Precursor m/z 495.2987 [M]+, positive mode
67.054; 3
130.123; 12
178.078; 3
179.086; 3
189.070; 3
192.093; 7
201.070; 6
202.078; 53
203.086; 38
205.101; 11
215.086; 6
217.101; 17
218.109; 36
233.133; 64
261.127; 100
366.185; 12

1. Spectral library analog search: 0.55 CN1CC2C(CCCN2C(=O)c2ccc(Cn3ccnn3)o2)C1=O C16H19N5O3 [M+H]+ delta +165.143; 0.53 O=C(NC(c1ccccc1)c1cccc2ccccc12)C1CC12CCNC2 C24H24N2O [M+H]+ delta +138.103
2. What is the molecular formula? C33H39N2O2+
3. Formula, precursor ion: C33H39N2O2+
4. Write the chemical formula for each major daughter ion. 366.185 C26H24NO+; 261.127 C19H17O+; 233.133 C18H17+; 218.109 C17H14+; 217.101 C17H13+; 203.086 C16H11+; 202.078 C16H10+; 130.123 C7H16NO+
5. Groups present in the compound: amide; quaternary ammonium; benzene ring
6. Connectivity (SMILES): C1CC([N+](C)(C)Cc2ccc(NC(=O)C3=Cc4cc(-c5ccc(C)cc5)ccc4CCC3)cc2)CCO1
7. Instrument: Orbitrap ID-X, MSn scans merged into one pseudo-MS2
8. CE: merged NCE 15/20/40/60
